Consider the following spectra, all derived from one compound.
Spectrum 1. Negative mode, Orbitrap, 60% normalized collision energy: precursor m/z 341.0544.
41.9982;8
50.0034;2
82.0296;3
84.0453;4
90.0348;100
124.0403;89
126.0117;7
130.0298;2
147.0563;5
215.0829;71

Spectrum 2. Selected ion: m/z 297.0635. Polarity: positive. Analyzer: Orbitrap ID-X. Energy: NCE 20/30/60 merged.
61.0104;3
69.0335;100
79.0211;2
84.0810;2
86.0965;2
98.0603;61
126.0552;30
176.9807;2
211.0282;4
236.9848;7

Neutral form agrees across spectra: 296.0562 from 341.0544 as [M+HCOO]-, 296.0562 from 297.0635 as [M+H]+.
Formula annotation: C13H13ClN2O4. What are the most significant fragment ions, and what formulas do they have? from the [M+HCOO]- precursor, 215.0829 C12H11N2O2-; 126.0117 C6H5ClN-; 124.0403 C6H6NO2-; 90.0348 C6H4N-; 41.9982 CNO-. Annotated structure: O=C(CNC(=O)C1CC1)Nc1ccc(Cl)c(C(=O)O)c1.
